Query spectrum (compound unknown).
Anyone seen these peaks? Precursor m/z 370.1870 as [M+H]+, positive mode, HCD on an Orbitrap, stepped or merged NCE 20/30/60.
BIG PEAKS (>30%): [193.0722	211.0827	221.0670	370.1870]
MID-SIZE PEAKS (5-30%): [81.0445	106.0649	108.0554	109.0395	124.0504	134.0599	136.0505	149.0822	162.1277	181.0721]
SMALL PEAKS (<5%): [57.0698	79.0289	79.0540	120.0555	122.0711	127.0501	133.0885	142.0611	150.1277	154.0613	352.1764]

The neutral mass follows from [M+H]+ as 370.1870 - 1.0073 = 369.1797 Da.
For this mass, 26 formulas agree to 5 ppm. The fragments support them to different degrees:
C19H31NO2S2 +0.3 ppm, 59%
C17H25F2N5S -0.4 ppm, 65%
C19H23N5O3 -1.0 ppm, 100%
C14H26F3N5OS -3.5 ppm, 81%
C16H24FN5O4 -4.1 ppm, 99%
Fragment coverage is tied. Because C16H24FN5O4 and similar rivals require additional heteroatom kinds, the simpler C19H23N5O3 is chosen (-1.0 ppm; RDBE 11).
Main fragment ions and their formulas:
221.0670 C9H9N4O3+, loss of C10H15N
193.0722 C8H9N4O2+, loss of C11H15NO
181.0721 C7H9N4O2+, loss of C12H15NO
134.0599 C8H8NO+, loss of C11H16N4O2
106.0649 C7H8N+, loss of C12H16N4O3
Compound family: Imidazopyrimidines / Purines and purine derivatives
Annotation: CCC(C)c1ccc(NC(=O)Cn2cnc3c2c(=O)n(C)c(=O)n3C)cc1, C19H23N5O3
